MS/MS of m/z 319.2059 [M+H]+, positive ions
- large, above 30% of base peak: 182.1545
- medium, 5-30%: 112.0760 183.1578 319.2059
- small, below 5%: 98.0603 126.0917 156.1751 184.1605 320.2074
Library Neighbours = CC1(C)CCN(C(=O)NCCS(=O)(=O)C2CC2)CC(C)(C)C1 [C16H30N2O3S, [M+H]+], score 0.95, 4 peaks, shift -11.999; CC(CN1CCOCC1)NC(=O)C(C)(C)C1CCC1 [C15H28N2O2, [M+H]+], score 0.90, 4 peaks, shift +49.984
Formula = C15H30N2O3S
Fragments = 182.1545 C11H20NO+; 156.1751 C10H22N+; 112.0760 C6H10NO+
Smiles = CC(C)CCC1CCCCN1C(=O)NC(C)CS(C)(=O)=O
Instrument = Bruker timsTOF Pro 2
Collision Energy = 20 eV
Ccs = 176.1
